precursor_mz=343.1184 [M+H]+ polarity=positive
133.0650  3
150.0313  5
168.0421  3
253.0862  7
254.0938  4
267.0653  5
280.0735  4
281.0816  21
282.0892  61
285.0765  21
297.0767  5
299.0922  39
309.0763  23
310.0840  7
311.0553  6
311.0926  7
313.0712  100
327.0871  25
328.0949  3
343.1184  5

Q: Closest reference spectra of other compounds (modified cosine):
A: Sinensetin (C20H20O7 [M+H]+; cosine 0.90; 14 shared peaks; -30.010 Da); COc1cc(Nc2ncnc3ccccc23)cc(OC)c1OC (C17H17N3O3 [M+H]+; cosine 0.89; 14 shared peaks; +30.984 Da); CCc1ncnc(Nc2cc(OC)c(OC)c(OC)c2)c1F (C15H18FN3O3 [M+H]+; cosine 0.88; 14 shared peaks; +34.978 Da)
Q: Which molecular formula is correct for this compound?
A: C19H18O6
Q: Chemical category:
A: Phenylpropanoids and polyketides > Flavonoids > O-methylated flavonoids
Q: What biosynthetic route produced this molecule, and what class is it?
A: Shikimates and Phenylpropanoids; Flavonoids
Q: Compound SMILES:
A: COc1ccc(-c2cc(=O)c3c(OC)c(OC)c(OC)cc3o2)cc1
Q: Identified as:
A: Scutellarein tetramethyl ether
Q: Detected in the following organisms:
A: Orthosiphon grandiflorus, Orthosiphon aristatus, Citrus reticulata and 5 more
Q: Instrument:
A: Orbitrap ID-X
Q: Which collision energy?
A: NCE 45
